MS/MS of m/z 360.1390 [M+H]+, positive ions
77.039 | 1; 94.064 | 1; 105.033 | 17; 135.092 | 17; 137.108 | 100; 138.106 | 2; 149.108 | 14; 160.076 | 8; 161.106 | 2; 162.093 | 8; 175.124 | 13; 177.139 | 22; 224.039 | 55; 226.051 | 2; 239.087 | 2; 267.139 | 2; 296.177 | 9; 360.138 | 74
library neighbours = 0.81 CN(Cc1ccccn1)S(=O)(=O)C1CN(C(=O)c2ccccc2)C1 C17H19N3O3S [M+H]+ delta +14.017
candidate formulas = C18H21N3O3S (+3.8 ppm), C12H22N7O2PS (+6.7 ppm), C11H15F6N7 (+6.7 ppm), C15H22F5NOS (-7.0 ppm), C18H24ClF2NS (+8.7 ppm); 76 CHNOPSFCl formulas within 10 ppm
formula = C18H21N3O3S
groups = amide; sulfonamide; benzene ring; pyridine
name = 1-benzoyl-N-ethyl-N-[(pyridin-2-yl)methyl]azetidine-3-sulfonamide
smiles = CCN(Cc1ccccn1)S(=O)(=O)C1CN(C(=O)c2ccccc2)C1
instrument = Bruker timsTOF Pro 2
collision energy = 20 eV
ccs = 177.1
